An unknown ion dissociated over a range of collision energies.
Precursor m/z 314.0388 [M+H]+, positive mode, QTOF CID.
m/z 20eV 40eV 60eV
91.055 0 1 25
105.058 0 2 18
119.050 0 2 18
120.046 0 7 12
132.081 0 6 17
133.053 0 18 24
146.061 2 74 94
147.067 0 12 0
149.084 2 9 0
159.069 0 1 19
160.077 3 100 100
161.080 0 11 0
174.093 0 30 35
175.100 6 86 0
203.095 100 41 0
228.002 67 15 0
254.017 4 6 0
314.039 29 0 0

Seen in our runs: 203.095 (C12H13NO2+) tops the low-energy scan, 160.077 (C10H10NO+) tops the high-energy scan.
Neutral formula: C13H16BrNO3
Give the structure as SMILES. COC(C)C(=O)N1CC(C)Oc2ccc(Br)cc21
